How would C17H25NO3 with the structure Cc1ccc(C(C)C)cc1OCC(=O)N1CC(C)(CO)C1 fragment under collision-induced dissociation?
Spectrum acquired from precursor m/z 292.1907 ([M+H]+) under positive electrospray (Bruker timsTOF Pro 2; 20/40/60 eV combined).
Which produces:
strong (>30%): 292.1912 [C17H26NO3+]
medium (5-30%): 143.0947 [C7H13NO2+] 250.1445 [C14H20NO3+] 149.0605 [C9H9O2+] 102.0917 [C5H12NO+] 114.0919 [C6H12NO+] 163.1126 [C11H15O+] 121.0654 [C8H9O+] 105.0706 [C8H9+]
weak (<5%): 133.1018 [C10H13+] 91.0548 [C7H7+] 142.0870 [C7H12NO2+] 93.0703 [C7H9+] 135.0808 [C9H11O+] 77.0391 [C6H5+] 117.0702 [C9H9+]
CCS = 178.7
